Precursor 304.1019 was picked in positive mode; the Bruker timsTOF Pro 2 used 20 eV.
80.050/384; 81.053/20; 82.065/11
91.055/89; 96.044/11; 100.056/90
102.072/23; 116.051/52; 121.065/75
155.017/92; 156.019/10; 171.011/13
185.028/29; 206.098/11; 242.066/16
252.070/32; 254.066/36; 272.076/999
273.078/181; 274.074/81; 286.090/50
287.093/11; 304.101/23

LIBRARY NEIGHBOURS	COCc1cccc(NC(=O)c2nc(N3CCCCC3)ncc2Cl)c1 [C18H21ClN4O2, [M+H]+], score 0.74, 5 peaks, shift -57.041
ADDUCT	[M+H]+
FORMULA	C13H18FNO4S
SMILES	COCc1cccc(S(=O)(=O)N2CC(F)CC2CO)c1
